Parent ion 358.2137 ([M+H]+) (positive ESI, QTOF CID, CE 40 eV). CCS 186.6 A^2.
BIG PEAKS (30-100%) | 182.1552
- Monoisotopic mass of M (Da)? 357.2052
- Based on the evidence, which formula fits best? C20H27N3O3
- What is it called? 4-(2-{9-oxa-2-azaspiro[5.5]undecan-2-yl}propanoyl)-1,2,3,4-tetrahydroquinoxalin-2-one
- Resolved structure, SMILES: CC(C(=O)N1CC(=O)Nc2ccccc21)N1CCCC2(CCOCC2)C1
